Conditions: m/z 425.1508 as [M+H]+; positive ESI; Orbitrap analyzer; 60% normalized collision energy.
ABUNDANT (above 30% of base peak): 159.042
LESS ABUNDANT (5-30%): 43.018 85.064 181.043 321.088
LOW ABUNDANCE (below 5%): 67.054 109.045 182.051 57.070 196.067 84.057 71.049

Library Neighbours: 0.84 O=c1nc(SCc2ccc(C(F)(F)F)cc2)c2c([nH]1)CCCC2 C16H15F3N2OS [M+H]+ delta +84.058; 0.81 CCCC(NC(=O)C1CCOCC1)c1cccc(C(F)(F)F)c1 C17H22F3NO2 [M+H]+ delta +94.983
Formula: C21H23F3N2O2S
Fragments: 181.043 C8H9N2OS+; 159.042 C8H6F3+; 109.045 C7H6F+; 85.064 C5H9O+; 67.054 C5H7+; 43.018 C2H3O+
Diagnostic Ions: 57.070 = butyl cation
Smiles: O=c1nc(SCc2ccc(C(F)(F)F)cc2)c2c(n1CC1CCCO1)CCCC2
